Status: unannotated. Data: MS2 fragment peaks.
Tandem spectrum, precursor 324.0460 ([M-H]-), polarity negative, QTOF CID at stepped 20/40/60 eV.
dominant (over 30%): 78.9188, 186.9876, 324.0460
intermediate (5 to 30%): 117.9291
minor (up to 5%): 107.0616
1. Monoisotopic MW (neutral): 325.0538
2. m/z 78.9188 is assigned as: Br-
3. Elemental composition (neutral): C12H16BrN5O
4. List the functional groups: amide, pyrazole, aryl bromide
5. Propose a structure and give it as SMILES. CCn1cc(NC(=O)c2[nH]nc(C(C)C)c2Br)cn1
6. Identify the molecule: 4-bromo-N-(1-ethyl-1H-pyrazol-4-yl)-3-(propan-2-yl)-1H-pyrazole-5-carboxamide
